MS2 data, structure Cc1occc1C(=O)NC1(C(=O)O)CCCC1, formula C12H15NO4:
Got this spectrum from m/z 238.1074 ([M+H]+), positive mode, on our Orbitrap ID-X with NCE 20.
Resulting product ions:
<pre>
• 109.028:100 C6H5O2+
• 84.081:36 C5H10N+
• 192.102:13 C11H14NO2+
• 238.108:2 C12H16NO4+
</pre>
